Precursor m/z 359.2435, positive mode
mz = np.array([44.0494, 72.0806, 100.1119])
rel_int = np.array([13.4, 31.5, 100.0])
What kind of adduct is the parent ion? [M+H]+. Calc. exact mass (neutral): 358.2369. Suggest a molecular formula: C20H30N4O2. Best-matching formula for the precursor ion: C20H31N4O2+. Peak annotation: 100.1119 C6H14N+, 72.0806 C4H10N+, 44.0494 C2H6N+. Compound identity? Pracinostat. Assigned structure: CCCCc1nc2cc(C=CC(=O)NO)ccc2n1CCN(CC)CC. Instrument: Orbitrap ID-X. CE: NCE 60%.
